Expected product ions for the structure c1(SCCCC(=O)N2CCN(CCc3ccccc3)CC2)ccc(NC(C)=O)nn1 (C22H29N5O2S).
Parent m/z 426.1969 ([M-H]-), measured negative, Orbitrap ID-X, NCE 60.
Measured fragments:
(57.975 0.055);
(96.998 1.000);
(125.005 0.134);
(126.012 0.227);
(151.992 0.582);
(167.015 0.677);
(168.023 0.215)
